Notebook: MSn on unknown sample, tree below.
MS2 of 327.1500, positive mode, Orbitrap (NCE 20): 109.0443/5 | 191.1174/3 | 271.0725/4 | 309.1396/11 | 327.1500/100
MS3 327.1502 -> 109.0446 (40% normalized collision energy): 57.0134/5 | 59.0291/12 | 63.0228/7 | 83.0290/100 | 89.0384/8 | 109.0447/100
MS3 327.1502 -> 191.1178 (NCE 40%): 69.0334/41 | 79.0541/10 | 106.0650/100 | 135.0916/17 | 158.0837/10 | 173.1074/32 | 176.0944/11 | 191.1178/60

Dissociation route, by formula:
C19H20FN2O2+ -(C12H14N2O2)-> C7H6F+
C19H20FN2O2+ -(C8H5FO)-> C11H15N2O+
Question: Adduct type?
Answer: [M+H]+
Question: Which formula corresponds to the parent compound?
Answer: C19H19FN2O2
Question: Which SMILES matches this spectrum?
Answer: Cc1ccc(NC(=O)Cc2ccc(F)cc2)cc1N1CCCC1=O
